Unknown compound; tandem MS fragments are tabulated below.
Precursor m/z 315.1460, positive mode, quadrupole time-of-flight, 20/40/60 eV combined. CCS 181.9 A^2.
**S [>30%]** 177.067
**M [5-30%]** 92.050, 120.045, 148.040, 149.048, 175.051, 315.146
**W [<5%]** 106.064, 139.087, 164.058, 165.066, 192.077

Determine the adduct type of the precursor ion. [M+H]+. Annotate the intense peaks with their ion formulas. 177.067 C9H9N2O2+, 175.051 C9H7N2O2+, 148.040 C8H6NO2+, 139.087 C7H11N2O+, 120.045 C7H6NO+, 92.050 C6H6N+. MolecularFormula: C16H18N4O3. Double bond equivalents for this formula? 10. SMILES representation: Cn1c(=O)oc2ccc(NCc3nc(C4CCCC4)no3)cc21.
